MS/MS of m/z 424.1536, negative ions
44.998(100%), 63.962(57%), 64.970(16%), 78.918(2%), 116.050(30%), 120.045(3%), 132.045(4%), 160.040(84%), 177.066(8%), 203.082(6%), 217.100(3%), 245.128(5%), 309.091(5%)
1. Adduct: [M+HCOO]-
2. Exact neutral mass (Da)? 379.1566
3. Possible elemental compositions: C20H26ClNO4 (+1.0 ppm), C14H29F3NO3PS (-1.0 ppm), C18H25N3O4S (-3.1 ppm); 45 CHNOPSFCl formulas within 5 ppm
4. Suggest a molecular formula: C18H25N3O4S
5. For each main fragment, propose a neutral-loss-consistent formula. 203.082 C11H11N2O2-, 177.066 C9H9N2O2-, 116.050 C8H6N-, 64.970 HO2S-, 63.962 O2S-
6. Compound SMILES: O=C(NCC(=O)N1CCN(C2CCS(=O)(=O)CC2)CC1)c1ccccc1
7. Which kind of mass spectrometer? Orbitrap ID-X
8. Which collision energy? NCE 60%
